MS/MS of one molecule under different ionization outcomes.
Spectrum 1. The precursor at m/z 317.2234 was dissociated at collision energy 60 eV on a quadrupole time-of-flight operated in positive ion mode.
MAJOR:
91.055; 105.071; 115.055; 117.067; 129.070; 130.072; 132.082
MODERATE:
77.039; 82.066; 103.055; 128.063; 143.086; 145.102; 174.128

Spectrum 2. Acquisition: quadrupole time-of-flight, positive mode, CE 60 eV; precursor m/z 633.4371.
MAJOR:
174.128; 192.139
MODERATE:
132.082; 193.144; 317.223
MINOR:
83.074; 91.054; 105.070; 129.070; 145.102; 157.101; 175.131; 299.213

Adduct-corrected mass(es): 316.2161 from 317.2234 as [M+H]+, 316.2149 from 633.4371 as [2M+H]+.
FORMULA	C19H28N2O2
FRAGMENTS	from the [M+H]+ precursor, 132.082 C9H10N+; 129.070 C10H9+; 115.055 C9H7+; 105.071 C8H9+; 91.055 C7H7+
SMILES	O=C(NC1CCCCC1)N1CCC(CO)(c2ccccc2)CC1
